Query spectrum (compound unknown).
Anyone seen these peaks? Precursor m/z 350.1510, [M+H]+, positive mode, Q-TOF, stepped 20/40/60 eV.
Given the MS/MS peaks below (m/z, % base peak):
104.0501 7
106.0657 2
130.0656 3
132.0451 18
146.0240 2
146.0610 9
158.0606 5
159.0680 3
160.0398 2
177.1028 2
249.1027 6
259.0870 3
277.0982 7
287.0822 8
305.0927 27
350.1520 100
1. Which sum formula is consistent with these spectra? C20H19N3O3
2. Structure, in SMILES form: n1(CC(=O)Nc2cccc(C(=O)N(C)C)c2)ccc(=O)c2ccccc21
